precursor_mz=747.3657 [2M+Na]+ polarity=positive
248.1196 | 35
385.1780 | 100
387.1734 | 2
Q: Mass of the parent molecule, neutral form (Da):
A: 362.1889
Q: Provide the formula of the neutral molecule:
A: C17H26N6OS
Q: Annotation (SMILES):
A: Cc1nn(C)cc1NC(=O)N1CCC(CN(C)Cc2scnc2C)C1
Q: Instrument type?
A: Bruker timsTOF Pro 2
Q: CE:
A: 60 eV
Q: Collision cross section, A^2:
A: 257.5
